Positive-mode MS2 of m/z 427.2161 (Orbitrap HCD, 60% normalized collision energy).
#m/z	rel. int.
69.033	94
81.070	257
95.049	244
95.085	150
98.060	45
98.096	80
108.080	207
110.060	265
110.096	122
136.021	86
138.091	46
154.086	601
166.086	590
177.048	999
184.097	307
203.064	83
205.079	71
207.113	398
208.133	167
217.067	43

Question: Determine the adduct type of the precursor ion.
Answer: [M+H]+
Question: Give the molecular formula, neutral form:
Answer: C23H30N4O2S
Question: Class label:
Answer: Diazinanes / Piperazines
Question: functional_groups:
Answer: imide, tertiary amine, benzene ring, piperazine
Question: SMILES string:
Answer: O=C1C2CCCCC2C(=O)N1CCCCN1CCN(c2nsc3ccccc23)CC1
Question: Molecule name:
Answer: Perospirone
